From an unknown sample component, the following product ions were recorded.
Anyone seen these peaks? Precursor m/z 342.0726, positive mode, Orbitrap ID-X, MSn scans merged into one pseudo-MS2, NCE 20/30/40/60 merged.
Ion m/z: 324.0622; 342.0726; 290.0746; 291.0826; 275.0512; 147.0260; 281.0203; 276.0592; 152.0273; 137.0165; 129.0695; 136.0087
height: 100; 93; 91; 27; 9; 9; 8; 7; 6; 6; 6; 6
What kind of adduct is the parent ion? [M+H]+
Neutral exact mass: 341.0657
Deduce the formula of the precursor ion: C17H16N3OS2+
Determine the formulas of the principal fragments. 324.0622 C17H14N3S2+; 152.0273 C6H6N3S+; 147.0260 C9H7S+
Which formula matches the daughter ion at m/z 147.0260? C9H7S+
List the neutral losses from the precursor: H2O (water) to 324.0622
Best-fit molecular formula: C17H15N3OS2
Compute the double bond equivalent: 12
What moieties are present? alcohol, benzene ring, pyridine, thiophene, thiazole
Deduced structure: C(C)(O)(CNc1nc2cnccc2s1)c1cc2ccccc2s1
Molecule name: 2-(1-benzothiophen-2-yl)-1-({[1,3]thiazolo[4,5-c]pyridin-2-yl}amino)propan-2-ol
